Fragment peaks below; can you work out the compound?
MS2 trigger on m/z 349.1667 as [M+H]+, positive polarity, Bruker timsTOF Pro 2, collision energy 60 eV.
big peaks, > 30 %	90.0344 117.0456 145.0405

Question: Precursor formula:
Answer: C20H21N4O2+
Question: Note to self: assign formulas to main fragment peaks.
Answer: 145.0405 C8H5N2O+, 117.0456 C7H5N2+, 90.0344 C6H4N+
Question: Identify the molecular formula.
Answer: C20H20N4O2
Question: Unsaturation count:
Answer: 13
Question: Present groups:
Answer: amide, lactam, benzene ring, pyrazole
Question: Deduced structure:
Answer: CCN(C(=O)c1cccc2cn[nH]c12)C1CCN(c2ccccc2)C1=O
